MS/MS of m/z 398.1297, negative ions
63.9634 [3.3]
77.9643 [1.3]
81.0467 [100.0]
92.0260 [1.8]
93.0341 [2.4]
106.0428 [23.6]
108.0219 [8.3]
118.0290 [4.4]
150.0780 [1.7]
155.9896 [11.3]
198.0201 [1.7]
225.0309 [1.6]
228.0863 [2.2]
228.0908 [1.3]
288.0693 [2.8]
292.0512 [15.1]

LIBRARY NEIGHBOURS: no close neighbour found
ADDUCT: [M-H]-
NEUTRAL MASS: 399.1365
FORMULA: C19H21N5O3S
FRAGMENTS: 292.0512 C11H10N5O3S-; 63.9634 O2S-
GROUPS: sulfonamide; benzene ring
SMILES: CC(NS(=O)(=O)c1ccc(OCc2ccccc2)cc1)c1nnnn1C1CC1
NAME: 4-(benzyloxy)-N-[1-(1-cyclopropyl-1H-1,2,3,4-tetrazol-5-yl)ethyl]benzene-1-sulfonamide
INSTRUMENT: Bruker timsTOF Pro 2
COLLISION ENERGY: 40 eV
CCS: 199.0
